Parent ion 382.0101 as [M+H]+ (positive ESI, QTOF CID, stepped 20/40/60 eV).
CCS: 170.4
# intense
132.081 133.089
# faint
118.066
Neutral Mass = 381.0034
Precursor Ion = C16H17BrNO3S+
Fragments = 133.089 C9H11N+; 132.081 C9H10N+; 118.066 C8H8N+
Formula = C16H16BrNO3S
Rdbe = 9
Groups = methoxy, aniline nitrogen, sulfonamide, benzene ring, aryl bromide
Smiles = COc1ccc(Br)cc1S(=O)(=O)N1CCCc2ccccc21
Name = 1-(5-bromo-2-methoxybenzenesulfonyl)-1,2,3,4-tetrahydroquinoline
